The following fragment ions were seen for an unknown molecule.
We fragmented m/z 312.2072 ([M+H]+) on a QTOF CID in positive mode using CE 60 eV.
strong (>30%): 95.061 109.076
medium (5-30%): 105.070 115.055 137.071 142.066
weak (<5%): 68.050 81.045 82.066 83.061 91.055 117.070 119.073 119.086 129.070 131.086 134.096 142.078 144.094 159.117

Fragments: 142.066 C10H8N+; 137.071 C7H9N2O+; 129.070 C10H9+; 115.055 C9H7+; 109.076 C6H9N2+; 105.070 C8H9+; 95.061 C5H7N2+; 68.050 C4H6N+
Diagnostic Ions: 91.055 = benzyl/tropylium
Formula: C19H25N3O
Groups: amide, benzene ring, pyrrolidine, imidazole
Smiles: Cc1ccc(C2CC(C)N(C(=O)CCc3cncn3C)C2)cc1
